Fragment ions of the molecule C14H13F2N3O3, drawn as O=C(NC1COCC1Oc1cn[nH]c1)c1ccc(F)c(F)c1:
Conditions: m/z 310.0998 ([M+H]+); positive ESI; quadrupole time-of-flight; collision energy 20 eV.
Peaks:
high, over 30% | 141.0159 [C7H3F2O+]	310.1007 [C14H14F2N3O3+]
mid, 5 to 30% | 107.0613	135.0563	153.0667	158.0424 [C7H6F2NO+]	266.0750 [C12H10F2N3O2+]	292.0897 [C14H12F2N3O2+]
low, up to 5% | 98.0610 [C5H8NO+]	152.0834	210.0733 [C11H10F2NO+]
Collision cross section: 163.9
